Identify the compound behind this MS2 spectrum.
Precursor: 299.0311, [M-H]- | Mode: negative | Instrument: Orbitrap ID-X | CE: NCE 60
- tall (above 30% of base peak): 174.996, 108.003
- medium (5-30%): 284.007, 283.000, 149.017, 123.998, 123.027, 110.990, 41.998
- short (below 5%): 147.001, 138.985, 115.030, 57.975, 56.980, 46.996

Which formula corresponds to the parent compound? C15H12N2OS2. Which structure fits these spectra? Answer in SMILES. CSc1cccc(C(=O)Nc2ccc3scnc3c2)c1.
